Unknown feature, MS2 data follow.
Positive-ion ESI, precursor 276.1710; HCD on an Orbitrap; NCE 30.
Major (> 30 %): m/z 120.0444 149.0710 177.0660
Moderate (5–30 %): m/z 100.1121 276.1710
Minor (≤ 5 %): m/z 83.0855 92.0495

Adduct [M+H]+ -> M = 276.1710 - 1.0073 = 275.1637 Da
The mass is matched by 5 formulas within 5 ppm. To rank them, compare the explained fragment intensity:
C15H21N3O2 +1.3 ppm, 100%
C8H21N9S -1.2 ppm, 9%
C10H22ClN7 +4.4 ppm, 8%
C15H21N3O2 accounts for m/z 149.0710 as C8H9N2O+, something the runner-up C8H21N9S cannot do.
Highest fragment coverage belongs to C15H21N3O2, which deviates by +1.3 ppm and has RDBE 7.
Given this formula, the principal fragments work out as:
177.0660 C9H9N2O2+, loss of C6H13N
149.0710 C8H9N2O+, loss of C7H13NO
120.0444 C7H6NO+, loss of C8H16N2O
100.1121 C6H14N+, loss of C9H8N2O2
Possible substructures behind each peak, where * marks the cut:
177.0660 *C(=O)CNC(=O)c1cccnc1C
149.0710 *CNC(=O)c1cccnc1C
120.0444 *C(=O)c1cccnc1C
100.1121 *NC1CCCCC1
The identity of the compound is Cc1ncccc1C(=O)NCC(=O)NC1CCCCC1, formula C15H21N3O2.
